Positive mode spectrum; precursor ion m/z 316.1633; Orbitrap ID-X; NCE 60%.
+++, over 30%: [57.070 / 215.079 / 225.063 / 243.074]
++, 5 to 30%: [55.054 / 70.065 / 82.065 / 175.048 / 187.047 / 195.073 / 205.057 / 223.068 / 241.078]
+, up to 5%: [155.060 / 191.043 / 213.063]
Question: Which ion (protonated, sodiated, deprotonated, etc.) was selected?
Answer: [M+H]+
Question: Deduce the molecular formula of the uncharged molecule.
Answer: C15H20F3N3O
Question: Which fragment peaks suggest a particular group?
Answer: 70.065 = pyrrolinium (proline/pyrrolidine immonium); 57.070 = butyl cation
Question: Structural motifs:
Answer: amide, pyridine, pyrrolidine, trifluoromethyl
Question: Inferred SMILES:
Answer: CC(C)(C)NC(=O)C1CCN(c2cccc(C(F)(F)F)n2)C1
Question: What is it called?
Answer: N-tert-butyl-1-[6-(trifluoromethyl)pyridin-2-yl]pyrrolidine-3-carboxamide
